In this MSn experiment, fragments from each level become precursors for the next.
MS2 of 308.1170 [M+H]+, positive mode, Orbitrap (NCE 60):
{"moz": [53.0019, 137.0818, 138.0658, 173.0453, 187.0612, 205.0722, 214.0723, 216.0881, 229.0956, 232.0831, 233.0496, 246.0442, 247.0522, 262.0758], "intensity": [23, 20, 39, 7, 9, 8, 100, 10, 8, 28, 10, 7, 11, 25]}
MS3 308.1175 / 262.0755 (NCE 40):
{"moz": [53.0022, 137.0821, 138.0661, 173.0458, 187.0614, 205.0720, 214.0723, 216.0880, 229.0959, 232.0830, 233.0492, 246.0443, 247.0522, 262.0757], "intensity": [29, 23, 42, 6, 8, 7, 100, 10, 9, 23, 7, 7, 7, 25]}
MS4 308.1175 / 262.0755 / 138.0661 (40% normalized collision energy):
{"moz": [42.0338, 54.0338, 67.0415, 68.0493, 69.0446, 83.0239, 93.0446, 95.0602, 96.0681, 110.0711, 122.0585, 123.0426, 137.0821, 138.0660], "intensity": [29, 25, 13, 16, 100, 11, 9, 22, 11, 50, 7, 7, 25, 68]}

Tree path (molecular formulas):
C13H18N5O2S+, minus C2H6O gives C11H12N5OS+, minus C5H4N2S gives C6H8N3O+
Based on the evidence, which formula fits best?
C13H17N5O2S
2D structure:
CCOC(=O)c1cnc(SC)nc1Nc1cc(C)nn1C
